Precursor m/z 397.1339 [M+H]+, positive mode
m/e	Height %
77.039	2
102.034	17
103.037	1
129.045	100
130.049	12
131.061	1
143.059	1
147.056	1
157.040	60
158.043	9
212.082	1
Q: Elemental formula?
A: C20H20N4O3S
Q: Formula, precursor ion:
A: C20H21N4O3S+
Q: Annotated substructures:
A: amide; sulfonamide; benzene ring; piperidine
Q: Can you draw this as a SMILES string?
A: O=C(c1ccc2nccnc2c1)N1CCC(NS(=O)(=O)c2ccccc2)CC1
Q: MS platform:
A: Bruker timsTOF Pro 2
Q: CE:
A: 60 eV
Q: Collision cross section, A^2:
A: 187.9
